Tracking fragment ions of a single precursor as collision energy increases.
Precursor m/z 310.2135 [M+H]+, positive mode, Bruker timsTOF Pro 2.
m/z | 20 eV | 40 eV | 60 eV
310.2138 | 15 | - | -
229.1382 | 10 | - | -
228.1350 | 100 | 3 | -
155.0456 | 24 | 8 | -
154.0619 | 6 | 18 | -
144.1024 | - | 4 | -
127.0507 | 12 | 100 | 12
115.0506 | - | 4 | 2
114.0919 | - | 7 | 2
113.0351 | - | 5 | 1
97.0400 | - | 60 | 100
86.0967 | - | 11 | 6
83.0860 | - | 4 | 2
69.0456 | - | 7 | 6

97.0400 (C4H5N2O+) becomes the base peak at high energy, while 228.1350 (C10H18N3O3+) holds that role at low energy.
{"fragments": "228.1350 C10H18N3O3+; 155.0456 C6H7N2O3+; 154.0619 C6H8N3O2+; 127.0507 C5H7N2O2+; 97.0400 C4H5N2O+; 86.0967 C5H12N+", "formula": "C16H27N3O3", "smiles": "Cc1noc(COCC(=O)N(CC(C)C)C2CCCCC2)n1"}
